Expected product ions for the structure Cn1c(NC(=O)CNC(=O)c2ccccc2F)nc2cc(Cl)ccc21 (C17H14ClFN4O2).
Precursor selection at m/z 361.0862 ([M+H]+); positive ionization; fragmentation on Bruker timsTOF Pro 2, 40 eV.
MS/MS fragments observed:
194.0487	89
182.0488	999
167.0250	40
152.0509	44	C8H7FNO+
147.0796	65
123.0245	717	C7H4FO+
95.0292	27	C6H4F+
Ion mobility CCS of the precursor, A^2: 182.8
